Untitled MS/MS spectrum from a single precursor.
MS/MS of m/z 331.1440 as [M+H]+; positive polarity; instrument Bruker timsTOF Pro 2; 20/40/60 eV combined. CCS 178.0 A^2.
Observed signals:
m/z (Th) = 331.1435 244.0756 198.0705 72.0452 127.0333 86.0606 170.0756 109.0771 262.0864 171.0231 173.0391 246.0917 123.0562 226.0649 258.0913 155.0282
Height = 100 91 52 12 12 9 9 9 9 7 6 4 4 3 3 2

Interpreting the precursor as [M+H]+ gives M = 331.1440 - 1.0073, i.e. 330.1367 Da.
Searched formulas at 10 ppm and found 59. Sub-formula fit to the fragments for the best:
C13H22N4O4S +1.7 ppm, 100%
C12H24ClFN2O5 +2.9 ppm, 95%
C11H24FN2O6P +3.4 ppm, 95%
With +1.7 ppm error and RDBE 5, C13H22N4O4S fits the fragments better than the alternatives.
Major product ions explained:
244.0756 C9H14N3O3S+, loss of morpholine (C4H9NO)
198.0705 C8H12N3OS+, loss of C5H11NO3
173.0391 C6H9N2O2S+, loss of C7H14N2O2
171.0231 C6H7N2O2S+, loss of C7H16N2O2
170.0756 C7H12N3S+, loss of C6H11NO4
127.0333 C5H7N2S+, loss of C8H16N2O4
109.0771 C6H9N2+, loss of C7H14N2O4S
86.0606 C4H8NO+, loss of C9H15N3O3S
72.0452 C3H6NO+, loss of C10H17N3O3S
Structure: Cc1nn(CC(=O)N(C)C)c(C)c1S(=O)(=O)N1CCOCC1 (C13H22N4O4S).
